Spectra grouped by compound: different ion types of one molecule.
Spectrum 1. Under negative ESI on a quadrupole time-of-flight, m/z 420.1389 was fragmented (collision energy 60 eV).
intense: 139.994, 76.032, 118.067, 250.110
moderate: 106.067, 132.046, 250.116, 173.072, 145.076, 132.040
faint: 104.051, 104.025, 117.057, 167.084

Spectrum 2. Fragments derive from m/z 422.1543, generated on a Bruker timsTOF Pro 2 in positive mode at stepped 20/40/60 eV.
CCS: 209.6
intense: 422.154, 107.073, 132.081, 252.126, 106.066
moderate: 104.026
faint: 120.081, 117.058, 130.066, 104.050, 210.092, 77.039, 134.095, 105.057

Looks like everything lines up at 421.1462 from 420.1389 as [M-H]-; 421.1470 from 422.1543 as [M+H]+ neutral.
Formula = C23H23N3O3S
Fragments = from the [M+H]+ precursor, 252.126 C16H16N2O+, 132.081 C9H10N+, 120.081 C8H10N+, 107.073 C7H9N+, 106.066 C7H8N+
Smiles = CN(c1ccccc1)S(=O)(=O)c1ccc(C(=O)NCC2(c3ccncc3)CC2)cc1
